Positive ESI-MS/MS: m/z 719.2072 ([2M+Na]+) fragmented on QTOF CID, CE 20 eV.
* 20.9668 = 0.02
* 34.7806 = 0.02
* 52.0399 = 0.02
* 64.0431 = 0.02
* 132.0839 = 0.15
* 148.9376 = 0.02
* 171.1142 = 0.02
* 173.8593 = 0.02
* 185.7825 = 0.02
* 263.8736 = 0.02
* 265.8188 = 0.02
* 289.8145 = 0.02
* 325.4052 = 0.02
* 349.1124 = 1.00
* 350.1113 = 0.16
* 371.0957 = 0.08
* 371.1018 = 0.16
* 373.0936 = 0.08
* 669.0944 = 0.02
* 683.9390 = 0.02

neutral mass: 348.1079
formula: C16H20N4OS2
fragments: 132.0839 C6H14NS+
smiles: CC1(CNC(=O)NCc2nnc(-c3ccccc3)s2)CCCS1
